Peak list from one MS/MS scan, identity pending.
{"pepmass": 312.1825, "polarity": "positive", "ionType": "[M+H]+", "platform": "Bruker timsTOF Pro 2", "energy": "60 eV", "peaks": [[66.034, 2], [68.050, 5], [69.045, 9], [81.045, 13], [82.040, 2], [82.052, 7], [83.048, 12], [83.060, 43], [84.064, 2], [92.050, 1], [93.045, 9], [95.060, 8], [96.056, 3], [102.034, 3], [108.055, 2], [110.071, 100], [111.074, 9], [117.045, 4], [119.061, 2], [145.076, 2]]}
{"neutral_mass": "311.1746", "precursor_ion": "C17H22N5O+", "fragments": "110.071 C5H8N3+, 93.045 C5H5N2+, 69.045 C3H5N2+", "formula": "C17H21N5O", "rdbe": "10", "groups": "amide; aniline nitrogen; nitrile; benzene ring; pyrazole", "smiles": "CC(Nc1cnn(C(C)(C)C)c1)C(=O)Nc1cccc(C#N)c1"}
